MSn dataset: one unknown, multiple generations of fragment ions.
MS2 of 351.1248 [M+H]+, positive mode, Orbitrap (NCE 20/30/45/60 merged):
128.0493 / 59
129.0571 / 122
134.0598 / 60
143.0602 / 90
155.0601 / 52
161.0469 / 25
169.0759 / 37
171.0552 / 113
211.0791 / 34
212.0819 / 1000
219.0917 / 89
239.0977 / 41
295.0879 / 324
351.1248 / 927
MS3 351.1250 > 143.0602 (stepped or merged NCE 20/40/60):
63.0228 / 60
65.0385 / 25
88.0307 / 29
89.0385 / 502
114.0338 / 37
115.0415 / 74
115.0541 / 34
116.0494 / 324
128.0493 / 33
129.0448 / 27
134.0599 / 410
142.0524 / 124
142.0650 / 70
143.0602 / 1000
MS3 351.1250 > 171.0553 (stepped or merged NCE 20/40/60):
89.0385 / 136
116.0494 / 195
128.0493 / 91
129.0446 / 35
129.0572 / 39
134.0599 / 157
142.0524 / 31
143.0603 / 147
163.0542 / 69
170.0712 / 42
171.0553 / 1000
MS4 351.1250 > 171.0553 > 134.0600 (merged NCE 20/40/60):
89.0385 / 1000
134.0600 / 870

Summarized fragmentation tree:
C19H16FN4O2+ -(C10H9FN2O2)-> C9H7N2+
C19H16FN4O2+ -(C9H9FN2O)-> C10H7N2O+
Assigned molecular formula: C19H15FN4O2
Can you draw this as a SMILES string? Cc1nnc(-c2ccc3ccn(CC(=O)Nc4ccccc4F)c3c2)o1
